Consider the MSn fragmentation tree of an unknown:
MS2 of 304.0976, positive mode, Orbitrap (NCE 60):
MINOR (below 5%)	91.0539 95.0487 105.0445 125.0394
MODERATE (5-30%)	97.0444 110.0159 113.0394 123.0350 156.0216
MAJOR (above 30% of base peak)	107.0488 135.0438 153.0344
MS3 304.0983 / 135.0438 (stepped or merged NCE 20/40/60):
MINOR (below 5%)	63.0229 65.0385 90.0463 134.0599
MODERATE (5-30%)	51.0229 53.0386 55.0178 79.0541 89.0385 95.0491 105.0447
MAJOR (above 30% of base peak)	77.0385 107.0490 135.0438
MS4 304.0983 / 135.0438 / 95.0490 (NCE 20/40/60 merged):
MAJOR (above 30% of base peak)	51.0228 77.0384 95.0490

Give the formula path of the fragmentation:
C16H15FNO4+, minus C8H8FNO2 gives C8H7O2+, minus C2O gives C6H7O+
1. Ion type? [M+H]+
2. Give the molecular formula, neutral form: C16H14FNO4
3. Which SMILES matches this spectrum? COc1ccc(F)cc1C(=O)NCc1ccc(C(=O)O)cc1
